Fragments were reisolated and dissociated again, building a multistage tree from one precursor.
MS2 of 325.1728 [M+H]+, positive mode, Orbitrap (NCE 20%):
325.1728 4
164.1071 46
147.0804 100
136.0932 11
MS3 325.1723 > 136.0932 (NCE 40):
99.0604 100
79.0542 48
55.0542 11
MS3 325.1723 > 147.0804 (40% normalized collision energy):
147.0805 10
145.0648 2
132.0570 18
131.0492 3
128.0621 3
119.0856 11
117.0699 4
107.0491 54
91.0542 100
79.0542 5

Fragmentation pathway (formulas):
C17H23F2N2O2+ -(C11H11NO2)-> C6H12F2N+
C17H23F2N2O2+ -(C7H12F2N2O)-> C10H11O+
{"formula": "C17H22F2N2O2", "smiles": "O=C(NCC1CCOc2ccccc21)NC1CCC(F)(F)CC1"}
